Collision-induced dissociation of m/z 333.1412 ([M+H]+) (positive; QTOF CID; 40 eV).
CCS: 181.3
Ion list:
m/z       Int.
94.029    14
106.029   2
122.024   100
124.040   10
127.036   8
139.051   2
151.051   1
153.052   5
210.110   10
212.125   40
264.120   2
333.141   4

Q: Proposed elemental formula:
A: C18H18F2N2O2
Q: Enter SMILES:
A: O=C(c1ccc(O)nc1)N1CCC(Cc2cccc(F)c2F)CC1
